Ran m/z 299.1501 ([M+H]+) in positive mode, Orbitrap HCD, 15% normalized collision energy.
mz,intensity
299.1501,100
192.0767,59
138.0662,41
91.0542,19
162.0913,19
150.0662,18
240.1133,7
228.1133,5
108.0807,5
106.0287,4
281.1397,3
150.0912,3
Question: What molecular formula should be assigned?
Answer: C16H18N4O2
Question: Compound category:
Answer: Organoheterocyclic compounds > Pyridines and derivatives > Pyridinecarboxylic acids and derivatives
Question: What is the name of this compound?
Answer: Nialamide
Question: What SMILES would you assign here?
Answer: c1(CNC(=O)CCNNC(=O)c2ccncc2)ccccc1
